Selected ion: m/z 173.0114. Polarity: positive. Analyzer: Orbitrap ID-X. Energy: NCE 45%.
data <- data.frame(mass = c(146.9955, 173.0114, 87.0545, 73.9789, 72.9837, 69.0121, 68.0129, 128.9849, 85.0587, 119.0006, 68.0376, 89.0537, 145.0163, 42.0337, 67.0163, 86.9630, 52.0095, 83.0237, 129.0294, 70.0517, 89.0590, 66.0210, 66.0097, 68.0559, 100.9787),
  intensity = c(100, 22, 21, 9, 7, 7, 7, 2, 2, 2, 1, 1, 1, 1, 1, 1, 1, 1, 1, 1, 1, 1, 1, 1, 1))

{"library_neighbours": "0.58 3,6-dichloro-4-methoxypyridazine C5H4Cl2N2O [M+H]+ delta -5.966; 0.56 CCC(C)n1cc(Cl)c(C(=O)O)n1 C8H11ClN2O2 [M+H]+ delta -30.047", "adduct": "[M+H]+", "neutral_mass": "172.0040", "formula": "C6H5ClN2O2", "groups": "aryl chloride", "smiles": "Clc1cc2c(nn1)OCCO2"}
